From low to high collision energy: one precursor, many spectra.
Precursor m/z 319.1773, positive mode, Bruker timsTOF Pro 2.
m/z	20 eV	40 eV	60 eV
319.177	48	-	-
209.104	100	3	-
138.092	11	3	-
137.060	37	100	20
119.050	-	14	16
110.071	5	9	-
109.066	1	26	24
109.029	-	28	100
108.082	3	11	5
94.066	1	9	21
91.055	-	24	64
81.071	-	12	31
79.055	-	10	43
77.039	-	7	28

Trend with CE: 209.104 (C9H13N4O2+) dominant early, 109.029 (C6H5O2+) dominant late.
adduct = [M+H]+
fragments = 209.104 C9H13N4O2+; 138.092 C8H12NO+; 137.060 C8H9O2+; 119.050 C8H7O+; 109.066 C7H9O+; 109.029 C6H5O2+; 108.082 C7H10N+; 94.066 C6H8N+
formula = C16H22N4O3
smiles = COC1CN(C(=O)c2occc2C(C)C)CC1c1cn(C)nn1
